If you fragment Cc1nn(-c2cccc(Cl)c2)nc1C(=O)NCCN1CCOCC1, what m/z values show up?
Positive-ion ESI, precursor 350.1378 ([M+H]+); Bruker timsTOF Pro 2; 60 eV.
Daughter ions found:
99.0001 87
111.0001 367
115.0299 104
123.0001 474
123.9974 124
137.0161 83
151.0063 446
164.0267 53
219.0441 999
220.0278 702
CCS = 189.4
